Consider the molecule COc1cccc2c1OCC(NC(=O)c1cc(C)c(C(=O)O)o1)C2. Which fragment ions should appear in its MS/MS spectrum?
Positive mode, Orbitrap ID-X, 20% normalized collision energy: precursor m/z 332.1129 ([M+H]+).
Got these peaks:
>30% at m/z 163.075 [C10H11O2+], 332.113 [C17H18NO6+].
5-30% at m/z 131.049 [C9H7O+], 170.045 [C7H8NO4+], 137.060 [C8H9O2+].
<5% at m/z 153.018 [C7H5O4+], 314.102 [C17H16NO5+], 103.054 [C8H7+], 135.080 [C9H11O+].
